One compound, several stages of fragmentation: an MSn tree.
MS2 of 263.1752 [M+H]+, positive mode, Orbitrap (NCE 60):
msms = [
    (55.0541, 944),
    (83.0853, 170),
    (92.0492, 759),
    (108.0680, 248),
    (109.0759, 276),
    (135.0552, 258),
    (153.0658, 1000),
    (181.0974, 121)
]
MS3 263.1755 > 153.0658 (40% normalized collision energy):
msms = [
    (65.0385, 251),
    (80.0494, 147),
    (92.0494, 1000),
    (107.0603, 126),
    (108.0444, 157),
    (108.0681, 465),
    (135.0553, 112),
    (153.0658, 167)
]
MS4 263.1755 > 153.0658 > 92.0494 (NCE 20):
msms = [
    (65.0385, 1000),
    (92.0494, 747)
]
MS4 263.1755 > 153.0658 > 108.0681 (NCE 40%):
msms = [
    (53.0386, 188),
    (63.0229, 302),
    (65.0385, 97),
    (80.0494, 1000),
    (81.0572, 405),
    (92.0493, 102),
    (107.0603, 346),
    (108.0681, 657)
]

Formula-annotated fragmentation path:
C15H23N2O2+ -(C8H14)-> C7H9N2O2+ -(CH3NO2)-> C6H6N+
C15H23N2O2+ -(C8H14)-> C7H9N2O2+ -(CHO2)-> C6H8N2+
Formula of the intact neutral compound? C15H22N2O2. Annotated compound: Ferrostatin-1. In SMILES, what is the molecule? CCOC(=O)c1ccc(NC2CCCCC2)c(N)c1.
